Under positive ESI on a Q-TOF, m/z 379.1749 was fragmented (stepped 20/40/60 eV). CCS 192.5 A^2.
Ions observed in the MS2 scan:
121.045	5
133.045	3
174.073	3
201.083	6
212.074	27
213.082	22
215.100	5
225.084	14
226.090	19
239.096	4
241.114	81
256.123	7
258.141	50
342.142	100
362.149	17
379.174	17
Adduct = [M+H]+
Formula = C19H21F3N4O
Smiles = NCC(F)(F)CC(=O)N1CCC(c2nccc(-c3ccc(F)cc3)n2)CC1
